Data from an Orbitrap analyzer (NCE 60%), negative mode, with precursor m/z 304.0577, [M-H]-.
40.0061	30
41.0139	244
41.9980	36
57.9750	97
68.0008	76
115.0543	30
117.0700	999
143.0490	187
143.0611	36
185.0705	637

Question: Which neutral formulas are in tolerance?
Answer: C14H15N3OS2 (-2.2 ppm), C22H8FN (+2.9 ppm), C8H11F4N3O5 (+4.9 ppm); 31 CHNOPSFCl formulas within 5 ppm
Question: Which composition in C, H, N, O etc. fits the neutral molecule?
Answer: C14H15N3OS2
Question: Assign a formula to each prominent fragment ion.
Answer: 117.0700 C9H9-; 115.0543 C9H7-; 41.9980 CNO-
Question: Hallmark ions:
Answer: 41.9980 = cyanate
Question: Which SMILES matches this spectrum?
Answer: CCSc1nnc(NC(=O)C2CC2c2ccccc2)s1
